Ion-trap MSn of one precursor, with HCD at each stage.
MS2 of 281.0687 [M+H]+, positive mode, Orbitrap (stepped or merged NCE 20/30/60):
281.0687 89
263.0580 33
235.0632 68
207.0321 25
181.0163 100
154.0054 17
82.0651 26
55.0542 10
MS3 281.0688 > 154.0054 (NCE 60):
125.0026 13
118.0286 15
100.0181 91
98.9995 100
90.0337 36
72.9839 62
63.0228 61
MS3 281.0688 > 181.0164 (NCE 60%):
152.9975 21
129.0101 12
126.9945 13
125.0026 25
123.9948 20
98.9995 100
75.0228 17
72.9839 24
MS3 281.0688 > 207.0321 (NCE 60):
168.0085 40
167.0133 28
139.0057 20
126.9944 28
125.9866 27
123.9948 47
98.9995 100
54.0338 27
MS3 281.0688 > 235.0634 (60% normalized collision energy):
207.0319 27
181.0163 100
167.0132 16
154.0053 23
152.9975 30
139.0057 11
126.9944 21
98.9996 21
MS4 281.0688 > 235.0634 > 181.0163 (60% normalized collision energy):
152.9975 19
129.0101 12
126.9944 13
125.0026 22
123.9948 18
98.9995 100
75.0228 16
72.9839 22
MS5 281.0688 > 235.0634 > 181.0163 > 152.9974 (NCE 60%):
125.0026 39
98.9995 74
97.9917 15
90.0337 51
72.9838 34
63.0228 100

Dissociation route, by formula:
C13H14ClN2O3+ -(C6H9NO2)-> C7H5ClNO+
C13H14ClN2O3+ -(C5H8O2)-> C8H6ClN2O+
C13H14ClN2O3+ -(C3H6O2)-> C10H8ClN2O+
C13H14ClN2O3+ -(CH2O2)-> C12H12ClN2O+ -(C4H6)-> C8H6ClN2O+ -(CH2N)-> C7H4ClNO+
Which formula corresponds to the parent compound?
C13H13ClN2O3
What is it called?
1-(5-chloro-1,2-benzoxazol-3-yl)piperidine-4-carboxylic acid
Any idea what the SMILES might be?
O=C(O)C1CCN(c2noc3ccc(Cl)cc23)CC1
